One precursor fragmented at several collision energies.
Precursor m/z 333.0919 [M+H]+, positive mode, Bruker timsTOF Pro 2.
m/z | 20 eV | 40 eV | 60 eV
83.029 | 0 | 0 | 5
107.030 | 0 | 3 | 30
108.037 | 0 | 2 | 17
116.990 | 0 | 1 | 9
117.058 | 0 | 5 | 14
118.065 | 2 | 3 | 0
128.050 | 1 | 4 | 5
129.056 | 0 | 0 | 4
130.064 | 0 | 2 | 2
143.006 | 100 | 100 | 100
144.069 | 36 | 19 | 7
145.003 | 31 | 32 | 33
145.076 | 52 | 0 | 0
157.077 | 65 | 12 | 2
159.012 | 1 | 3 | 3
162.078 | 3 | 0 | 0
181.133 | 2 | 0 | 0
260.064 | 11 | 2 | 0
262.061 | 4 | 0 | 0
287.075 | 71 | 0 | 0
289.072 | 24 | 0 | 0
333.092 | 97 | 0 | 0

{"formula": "C16H14ClFN4O", "smiles": "OCc1cn(-c2ccc(NCc3ccc(F)c(Cl)c3)cc2)nn1", "name": "[1-(4-{[(3-chloro-4-fluorophenyl)methyl]amino}phenyl)-1H-1,2,3-triazol-4-yl]methanol"}
